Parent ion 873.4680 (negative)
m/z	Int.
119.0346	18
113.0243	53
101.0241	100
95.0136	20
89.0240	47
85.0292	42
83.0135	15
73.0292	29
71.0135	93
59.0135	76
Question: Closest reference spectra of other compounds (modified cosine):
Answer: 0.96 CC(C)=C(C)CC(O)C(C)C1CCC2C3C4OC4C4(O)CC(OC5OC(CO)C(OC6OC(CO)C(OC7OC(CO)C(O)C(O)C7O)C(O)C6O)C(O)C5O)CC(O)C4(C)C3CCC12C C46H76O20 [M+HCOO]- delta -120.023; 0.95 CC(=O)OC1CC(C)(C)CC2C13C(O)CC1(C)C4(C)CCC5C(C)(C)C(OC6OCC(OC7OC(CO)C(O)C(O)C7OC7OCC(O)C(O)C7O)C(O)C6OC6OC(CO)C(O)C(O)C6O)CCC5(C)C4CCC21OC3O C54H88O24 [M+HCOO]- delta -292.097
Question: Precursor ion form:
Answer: [M-H]-
Question: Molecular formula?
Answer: C40H74O20
Question: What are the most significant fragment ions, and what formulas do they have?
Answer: 113.0243 C5H5O3-, 101.0241 C4H5O3-, 95.0136 C5H3O2-, 89.0240 C3H5O3-, 85.0292 C4H5O2-, 73.0292 C3H5O2-, 71.0135 C3H3O2-, 59.0135 C2H3O2-
Question: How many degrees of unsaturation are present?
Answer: 4
Question: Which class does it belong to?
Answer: Fatty Acyls / Fatty acyl glycosides
Question: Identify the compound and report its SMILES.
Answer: OCC1OC(OC(CCCCCCCCCCCC(CCCCCC(C)OC2OC(CO)C(O)C(O)C2O)OC2OC(CO)C(O)C(O)C2O)CC(=O)O)C(O)C(O)C1O
Question: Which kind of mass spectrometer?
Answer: Orbitrap ID-X
Question: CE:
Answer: stepped or merged NCE 20/30/45/60
